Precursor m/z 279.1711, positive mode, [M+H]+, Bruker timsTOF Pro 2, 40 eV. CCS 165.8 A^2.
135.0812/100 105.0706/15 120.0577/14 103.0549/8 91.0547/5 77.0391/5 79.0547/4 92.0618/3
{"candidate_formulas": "C8H22N8OS (+0.3 ppm), C12H23FN2O4 (-1.3 ppm), C15H22N2O3 (+2.8 ppm), C14H27ClO3 (-3.8 ppm), C9H23N6O2P (+6.5 ppm); 13 CHNOPSFCl formulas within 10 ppm", "formula": "C15H22N2O3", "fragments": "135.0812 C9H11O+; 120.0577 C8H8O+; 105.0706 C8H9+; 103.0549 C8H7+; 91.0547 C7H7+; 79.0547 C6H7+; 77.0391 C6H5+", "smiles": "COc1cc(CN2CCOC(C)C2C(N)=O)ccc1C"}
